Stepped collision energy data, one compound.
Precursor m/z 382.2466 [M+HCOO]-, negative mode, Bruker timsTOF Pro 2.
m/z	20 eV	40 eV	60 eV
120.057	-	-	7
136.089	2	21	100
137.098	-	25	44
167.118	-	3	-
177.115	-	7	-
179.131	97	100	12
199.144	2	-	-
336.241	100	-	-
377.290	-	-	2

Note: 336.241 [C17H30N5O2-] is the top peak at low CE, replaced by 136.089 [C7H10N3-] once the energy is high.
1. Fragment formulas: 336.241 C17H30N5O2-, 179.131 C9H15N4-, 136.089 C7H10N3-
2. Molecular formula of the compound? C17H31N5O2
3. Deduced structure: CCC(CC)(CNC(=O)N1CCn2c(C(C)C)nnc2C1C)OC
